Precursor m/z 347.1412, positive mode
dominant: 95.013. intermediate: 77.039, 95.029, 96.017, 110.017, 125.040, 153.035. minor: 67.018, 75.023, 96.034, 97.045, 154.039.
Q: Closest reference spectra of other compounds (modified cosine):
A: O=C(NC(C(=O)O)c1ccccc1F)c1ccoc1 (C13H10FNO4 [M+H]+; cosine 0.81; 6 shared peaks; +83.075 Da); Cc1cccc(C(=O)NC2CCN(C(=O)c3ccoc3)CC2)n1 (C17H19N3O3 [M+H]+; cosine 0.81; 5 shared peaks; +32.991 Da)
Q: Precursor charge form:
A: [M+H]+
Q: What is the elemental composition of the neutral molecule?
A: C18H19FN2O4
Q: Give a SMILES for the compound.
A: C(=O)(NC1CCN(C(=O)c2ccoc2)CC1)c1cccc(OC)c1F
Q: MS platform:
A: Bruker timsTOF Pro 2
Q: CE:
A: 60 eV
Q: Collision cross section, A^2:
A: 181.8
